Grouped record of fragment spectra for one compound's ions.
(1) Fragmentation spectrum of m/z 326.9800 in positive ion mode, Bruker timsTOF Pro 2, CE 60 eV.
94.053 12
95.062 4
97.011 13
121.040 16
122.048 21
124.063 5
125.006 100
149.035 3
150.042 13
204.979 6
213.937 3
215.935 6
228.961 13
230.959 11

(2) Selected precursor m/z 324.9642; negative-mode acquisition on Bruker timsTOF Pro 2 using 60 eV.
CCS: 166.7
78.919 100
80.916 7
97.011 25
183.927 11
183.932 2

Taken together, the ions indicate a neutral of 325.9727 from 326.9800 as [M+H]+; 325.9715 from 324.9642 as [M-H]-.
formula	C12H11BrN2O2S
fragments	from the [M-H]- precursor, 183.927 C5HBrN2O-, 97.011 C5H5S-, 78.919 Br-
smiles	Cc1ccc(C(=O)Nc2cc(Br)c(=O)n(C)c2)s1
